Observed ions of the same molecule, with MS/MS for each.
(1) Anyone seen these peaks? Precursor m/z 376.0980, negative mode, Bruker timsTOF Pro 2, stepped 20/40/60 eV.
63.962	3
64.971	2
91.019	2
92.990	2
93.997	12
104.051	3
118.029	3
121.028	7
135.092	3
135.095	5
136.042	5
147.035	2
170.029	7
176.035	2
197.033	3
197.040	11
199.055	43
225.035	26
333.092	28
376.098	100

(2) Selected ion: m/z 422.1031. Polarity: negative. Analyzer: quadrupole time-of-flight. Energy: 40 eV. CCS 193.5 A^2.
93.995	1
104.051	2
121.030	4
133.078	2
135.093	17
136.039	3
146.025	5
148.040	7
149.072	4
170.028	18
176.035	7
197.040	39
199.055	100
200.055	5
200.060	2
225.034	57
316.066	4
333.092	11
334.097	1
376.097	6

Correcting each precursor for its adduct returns 377.1053 from 376.0980 as [M-H]-, 377.1049 from 422.1031 as [M+HCOO]-.
1. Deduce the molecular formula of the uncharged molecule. C17H19N3O5S
2. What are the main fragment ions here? from the [M-H]- precursor, 333.092 C16H17N2O4S-; 199.055 C8H11N2O2S-; 170.029 C7H8NO2S-; 136.042 C7H6NO2-; 93.997 CH4NO2S-
3. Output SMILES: CNS(=O)(=O)c1cccc(CNC(=O)NCc2ccc3c(c2)OCO3)c1
